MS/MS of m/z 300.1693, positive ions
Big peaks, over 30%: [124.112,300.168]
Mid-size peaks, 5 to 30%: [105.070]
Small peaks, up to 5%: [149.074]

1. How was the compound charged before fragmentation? [M+Na]+
2. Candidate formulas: C8H23N9S (+1.3 ppm), C13H28NO3P (-2.2 ppm), C15H23N3O2 (+3.8 ppm), C12H27N3O2S (-8.4 ppm); 9 CHNOPSFCl formulas within 10 ppm
3. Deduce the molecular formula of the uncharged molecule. C15H23N3O2
4. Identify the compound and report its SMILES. Cc1cc(C(=O)NCC2CCOC2C(C)C)nc(C)n1
5. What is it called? 2,6-dimethyl-N-{[(2R,3R)-2-(propan-2-yl)oxolan-3-yl]methyl}pyrimidine-4-carboxamide
6. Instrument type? Bruker timsTOF Pro 2
7. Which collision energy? 20 eV
8. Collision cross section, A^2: 179.0
